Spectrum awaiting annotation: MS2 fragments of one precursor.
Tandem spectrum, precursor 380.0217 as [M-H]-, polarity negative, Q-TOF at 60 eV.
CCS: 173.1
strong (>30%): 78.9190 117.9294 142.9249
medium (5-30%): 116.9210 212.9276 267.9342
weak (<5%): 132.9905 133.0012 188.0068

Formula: C13H15BrF3N3O2
Smiles: O=C(c1n[nH]c(C(F)(F)F)c1Br)N1CCC1C1CCOCC1
